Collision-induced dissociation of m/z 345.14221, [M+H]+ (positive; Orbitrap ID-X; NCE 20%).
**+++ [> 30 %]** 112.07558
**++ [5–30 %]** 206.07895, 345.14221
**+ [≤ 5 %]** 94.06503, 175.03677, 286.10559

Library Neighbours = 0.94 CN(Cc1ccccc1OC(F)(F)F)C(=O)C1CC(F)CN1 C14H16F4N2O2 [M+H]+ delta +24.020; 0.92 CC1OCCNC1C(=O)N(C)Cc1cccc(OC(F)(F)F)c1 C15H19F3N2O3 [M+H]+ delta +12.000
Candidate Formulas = C16H19F3N2O3 (+0.5 ppm), C9H19F3N8OS (-1.5 ppm), C14H24F3O4P (-4.4 ppm), C21H25ClS (-4.7 ppm); 37 CHNOPSFCl formulas within 5 ppm
Formula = C16H19F3N2O3
Fragments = 206.07895 C9H11F3NO+; 175.03677 C8H6F3O+; 112.07558 C6H10NO+
Rdbe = 7
Groups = amide, secondary amine, benzene ring, pyrrolidine, trifluoromethyl
Smiles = CN(Cc1ccc(OC(F)(F)F)cc1)C(=O)C1CC2OCCC2N1
Name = rac-(3aR,5R,6aR)-N-methyl-N-{[4-(trifluoromethoxy)phenyl]methyl}-hexahydro-2H-furo[3,2-b]pyrrole-5-carboxamide
